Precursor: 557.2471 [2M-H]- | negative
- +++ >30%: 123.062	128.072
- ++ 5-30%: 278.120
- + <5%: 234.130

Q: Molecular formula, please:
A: C15H18FNO3
Q: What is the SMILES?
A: CC(C(=O)N1CCCC(C(=O)O)C1)c1cccc(F)c1
Q: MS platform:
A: Bruker timsTOF Pro 2
Q: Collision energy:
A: 60 eV
Q: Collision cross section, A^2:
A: 226.5
